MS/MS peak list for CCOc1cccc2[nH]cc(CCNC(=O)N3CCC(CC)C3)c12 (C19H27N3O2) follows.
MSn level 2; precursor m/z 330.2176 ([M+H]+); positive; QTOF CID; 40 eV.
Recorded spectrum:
strong (>30%): 160.076 188.108 159.068 100.113 160.113
medium (5-30%): 126.092 132.081 144.081
Ion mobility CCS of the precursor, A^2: 174.8
